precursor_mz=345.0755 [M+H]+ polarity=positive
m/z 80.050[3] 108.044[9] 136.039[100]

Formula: C16H13ClN4O3
Smiles: Cc1ccc(C(=O)NCc2nc(-c3ccc(Cl)cc3)no2)c(=O)[nH]1
Instrument: Bruker timsTOF Pro 2
Collision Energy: 40 eV
Ccs: 183.9
